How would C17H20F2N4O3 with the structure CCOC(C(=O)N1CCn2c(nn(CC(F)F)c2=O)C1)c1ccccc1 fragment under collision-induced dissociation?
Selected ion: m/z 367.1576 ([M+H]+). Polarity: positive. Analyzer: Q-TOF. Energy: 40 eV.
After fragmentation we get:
STRONG: 203.075 [C7H9F2N4O+], 293.122 [C14H15F2N4O+]
MEDIUM: 91.055 [C7H7+], 188.064 [C7H8F2N3O+], 190.080 [C7H10F2N3O+], 266.110
WEAK: 101.052, 130.066, 170.074, 183.069, 209.111, 250.079
Ion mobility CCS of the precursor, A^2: 180.5
